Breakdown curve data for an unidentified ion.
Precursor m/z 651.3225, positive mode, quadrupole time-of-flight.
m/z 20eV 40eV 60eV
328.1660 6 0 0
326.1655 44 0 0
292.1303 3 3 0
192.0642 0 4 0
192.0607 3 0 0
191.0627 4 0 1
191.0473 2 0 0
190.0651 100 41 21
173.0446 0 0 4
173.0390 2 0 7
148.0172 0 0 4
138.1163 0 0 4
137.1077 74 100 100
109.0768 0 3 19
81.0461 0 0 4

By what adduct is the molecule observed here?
[2M+H]+
Top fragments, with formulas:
137.1077 C8H13N2+; 109.0768 C6H9N2+
Formula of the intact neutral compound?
C14H23N5O2S
Propose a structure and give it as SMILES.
C(C)n1cc(C(CC)NS(=O)(=O)c2cn(C(C)C)cn2)cn1
